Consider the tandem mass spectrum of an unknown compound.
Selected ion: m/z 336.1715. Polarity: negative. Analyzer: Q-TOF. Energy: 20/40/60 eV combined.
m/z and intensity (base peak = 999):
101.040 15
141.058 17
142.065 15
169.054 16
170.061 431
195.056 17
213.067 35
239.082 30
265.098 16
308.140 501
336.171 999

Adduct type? [M-H]-
Best-matching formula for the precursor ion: C20H22N3O2-
What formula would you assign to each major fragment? 308.140 C18H18N3O2-; 239.082 C14H11N2O2-; 213.067 C12H9N2O2-; 170.061 C11H8NO-
Ion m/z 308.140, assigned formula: C18H18N3O2-
Which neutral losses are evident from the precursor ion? C2H4 (ethylene) to 308.140
What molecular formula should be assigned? C20H23N3O2
Predicted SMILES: O=C(NC1CCN(C2CC2)CC1)c1ccc(-c2ccccc2)[nH]c1=O
